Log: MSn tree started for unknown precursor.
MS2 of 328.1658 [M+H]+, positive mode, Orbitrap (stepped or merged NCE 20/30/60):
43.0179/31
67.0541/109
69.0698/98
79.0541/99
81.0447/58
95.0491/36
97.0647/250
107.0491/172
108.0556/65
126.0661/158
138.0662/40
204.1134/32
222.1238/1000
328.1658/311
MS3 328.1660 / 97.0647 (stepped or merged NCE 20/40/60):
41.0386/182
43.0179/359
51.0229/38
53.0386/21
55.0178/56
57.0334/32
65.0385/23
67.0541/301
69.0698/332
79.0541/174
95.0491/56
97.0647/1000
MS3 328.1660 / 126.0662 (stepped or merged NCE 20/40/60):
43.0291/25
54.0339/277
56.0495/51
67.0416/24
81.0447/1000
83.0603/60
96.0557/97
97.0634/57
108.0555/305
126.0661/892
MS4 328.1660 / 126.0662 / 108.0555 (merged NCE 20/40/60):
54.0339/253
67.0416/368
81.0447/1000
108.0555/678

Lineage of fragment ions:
C18H22N3O3+, minus C12H13N3O2 gives C6H9O+
C18H22N3O3+, minus C13H14O2 gives C5H8N3O+, minus H2O gives C5H6N3+
Q: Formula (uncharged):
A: C18H21N3O3
Q: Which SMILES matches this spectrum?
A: OCc1ccnc(N2Cc3ccccc3OC3(CCOCC3)C2)n1
